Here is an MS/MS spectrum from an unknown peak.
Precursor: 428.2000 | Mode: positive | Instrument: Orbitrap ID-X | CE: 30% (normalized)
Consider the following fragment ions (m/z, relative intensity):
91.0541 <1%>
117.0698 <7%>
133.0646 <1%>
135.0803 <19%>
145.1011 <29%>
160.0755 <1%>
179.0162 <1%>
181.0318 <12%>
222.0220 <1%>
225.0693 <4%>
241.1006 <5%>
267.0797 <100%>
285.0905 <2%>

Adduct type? [M+H]+. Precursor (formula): C23H30N3O3S+. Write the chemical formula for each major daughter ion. 267.0797 C12H15N2O3S+, 241.1006 C11H17N2O2S+, 225.0693 C10H13N2O2S+, 181.0318 C9H9O2S+, 145.1011 C11H13+, 117.0698 C9H9+. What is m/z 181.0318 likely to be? C9H9O2S+. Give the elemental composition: C23H29N3O3S. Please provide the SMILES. CN(C)S(=O)(=O)c1cccc2c1CCN(C(=O)NCC1(Cc3ccccc3)CC1)C2.
